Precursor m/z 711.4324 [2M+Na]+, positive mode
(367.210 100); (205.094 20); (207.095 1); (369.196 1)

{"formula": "C19H28N4O2", "rdbe": "8", "instrument": "Bruker timsTOF Pro 2", "collision_energy": "60 eV", "ccs": "269.0"}
